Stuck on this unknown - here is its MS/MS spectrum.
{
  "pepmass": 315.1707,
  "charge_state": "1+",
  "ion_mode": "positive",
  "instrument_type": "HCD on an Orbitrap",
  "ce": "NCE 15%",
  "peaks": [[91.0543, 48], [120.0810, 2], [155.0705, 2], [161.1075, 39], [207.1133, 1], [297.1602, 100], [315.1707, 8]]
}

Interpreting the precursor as [M+H]+ gives M = 315.1707 - 1.0073, i.e. 314.1634 Da.
Neutral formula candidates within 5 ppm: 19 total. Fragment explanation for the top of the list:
C9H24FN6O3P +0.9 ppm, 73%
C11H22N8OS -1.0 ppm, 98%
C18H22N2O3 +1.2 ppm, 100%
C8H20F2N8O3 +2.5 ppm, 73%
Formula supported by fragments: C18H22N2O3, +1.2 ppm, RDBE 9.
Working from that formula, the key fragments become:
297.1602 C18H21N2O2+, loss of water (H2O)
161.1075 C10H13N2+, loss of C8H10O3
91.0543 C7H7+, loss of C11H16N2O3; benzyl/tropylium
Which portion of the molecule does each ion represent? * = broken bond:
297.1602 *C(=O)C1CCCCC1C(=O)N(CCC#N)Cc1ccccc1
161.1075 *N(CCC#N)Cc1ccccc1
91.0543 *Cc1ccccc1
The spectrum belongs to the C18H22N2O3 compound N#CCCN(Cc1ccccc1)C(=O)C1CCCCC1C(=O)O.
